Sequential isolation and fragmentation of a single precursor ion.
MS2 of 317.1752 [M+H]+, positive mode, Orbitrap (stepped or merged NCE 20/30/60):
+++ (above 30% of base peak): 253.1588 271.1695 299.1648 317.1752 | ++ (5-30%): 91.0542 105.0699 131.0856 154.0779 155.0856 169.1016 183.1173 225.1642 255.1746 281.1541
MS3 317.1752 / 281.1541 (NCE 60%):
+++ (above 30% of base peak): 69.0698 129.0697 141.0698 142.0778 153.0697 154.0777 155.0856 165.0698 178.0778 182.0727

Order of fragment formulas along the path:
C19H25O4+, minus H4O2 gives C19H21O2+
From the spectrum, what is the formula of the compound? C19H24O4
Identify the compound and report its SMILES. C=CC1(C)C=C2C(=O)OC(=O)C3=C(CCCC3(C)C)C2(O)CC1
